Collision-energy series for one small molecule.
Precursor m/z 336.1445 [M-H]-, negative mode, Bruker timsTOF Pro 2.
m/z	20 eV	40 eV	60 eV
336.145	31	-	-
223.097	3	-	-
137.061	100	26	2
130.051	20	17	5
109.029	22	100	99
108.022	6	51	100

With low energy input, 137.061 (C8H9O2-) is the prominent product ion; with high energy input, 108.022 (C6H4O2-) is.
fragments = 137.061 C8H9O2-; 130.051 C5H8NO3-; 109.029 C6H5O2-; 108.022 C6H4O2-
formula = C17H23NO6
smiles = CCOc1ccccc1OCCCC(=O)N1CCOCC1C(=O)O
